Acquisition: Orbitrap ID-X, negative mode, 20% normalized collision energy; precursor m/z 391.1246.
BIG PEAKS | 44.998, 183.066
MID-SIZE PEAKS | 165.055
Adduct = [M+HCOO]-
Neutral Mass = 346.1264
Precursor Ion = C16H23O11-
Fragments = 183.066 C9H11O4-; 165.055 C9H9O3-; 44.998 CHO2-
Formula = C15H22O9
Rdbe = 5
Smiles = OCC1=CC(O)C2C=COC(OC3OC(CO)C(O)C(O)C3O)C12
Name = Aucubin
Reported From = Veronica persica, Plantago lanceolata, Eucommia ulmoides, among others
